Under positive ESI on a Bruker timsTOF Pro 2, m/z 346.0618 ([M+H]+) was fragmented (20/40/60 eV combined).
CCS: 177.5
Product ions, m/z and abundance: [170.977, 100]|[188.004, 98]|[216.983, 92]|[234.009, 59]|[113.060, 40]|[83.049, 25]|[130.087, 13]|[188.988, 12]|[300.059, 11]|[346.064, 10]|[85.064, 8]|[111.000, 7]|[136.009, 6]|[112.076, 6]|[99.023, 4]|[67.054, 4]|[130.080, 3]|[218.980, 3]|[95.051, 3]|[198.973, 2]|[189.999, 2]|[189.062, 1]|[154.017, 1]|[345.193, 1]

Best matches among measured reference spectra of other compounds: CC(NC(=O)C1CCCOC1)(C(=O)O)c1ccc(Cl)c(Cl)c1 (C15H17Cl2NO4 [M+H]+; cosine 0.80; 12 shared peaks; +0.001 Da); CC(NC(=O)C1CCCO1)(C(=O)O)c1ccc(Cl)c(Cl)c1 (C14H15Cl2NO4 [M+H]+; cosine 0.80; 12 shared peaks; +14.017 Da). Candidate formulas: C11H12FN5O5S (+0.6 ppm), C15H17Cl2NO4 (+3.1 ppm), C20H6F3N3 (+9.1 ppm); 106 CHNOPSFCl formulas within 10 ppm. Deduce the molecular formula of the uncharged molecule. C15H17Cl2NO4. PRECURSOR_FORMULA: C15H18Cl2NO4+. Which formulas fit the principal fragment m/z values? 216.983 C9H7Cl2O2+, 188.004 C8H8Cl2N+, 170.977 C8H5Cl2+. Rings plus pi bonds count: 7. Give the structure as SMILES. CC1CC(C(=O)NC(C)(C(=O)O)c2ccc(Cl)c(Cl)c2)CO1.
